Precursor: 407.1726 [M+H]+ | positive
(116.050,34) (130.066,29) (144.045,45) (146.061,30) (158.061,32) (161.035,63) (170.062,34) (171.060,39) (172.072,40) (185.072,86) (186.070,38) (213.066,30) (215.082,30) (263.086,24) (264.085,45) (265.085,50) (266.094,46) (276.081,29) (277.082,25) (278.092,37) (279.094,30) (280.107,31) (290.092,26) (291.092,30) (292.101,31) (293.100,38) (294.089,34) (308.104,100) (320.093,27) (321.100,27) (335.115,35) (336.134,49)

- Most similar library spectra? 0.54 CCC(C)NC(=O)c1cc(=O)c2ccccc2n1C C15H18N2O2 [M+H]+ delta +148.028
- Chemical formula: C22H22N4O4
- Give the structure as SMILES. CCN(C(=O)c1cc(-c2cc(C)oc2C)nc2onc(C)c12)c1ccc(OC)nc1
- Which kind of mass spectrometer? Bruker timsTOF Pro 2
- CE: 60 eV
- Collision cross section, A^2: 195.7
